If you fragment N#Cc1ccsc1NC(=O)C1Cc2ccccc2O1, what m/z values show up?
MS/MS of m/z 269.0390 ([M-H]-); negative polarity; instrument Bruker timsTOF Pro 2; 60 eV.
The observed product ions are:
strong (>30%): 89.0141 117.0346 [C8H5O-] 119.0504 [C8H7O-]
medium (5-30%): 93.0336 [C6H5O-] 95.9909 [C4H2NS-] 121.9952 [C5H2N2S-]
weak (<5%): 91.0548 [C7H7-]
Collision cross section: 162.2
